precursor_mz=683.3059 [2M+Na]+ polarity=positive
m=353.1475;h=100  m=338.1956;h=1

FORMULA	C18H22N2O4
INSTRUMENT	Bruker timsTOF Pro 2
COLLISION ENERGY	20 eV
CCS	265.7
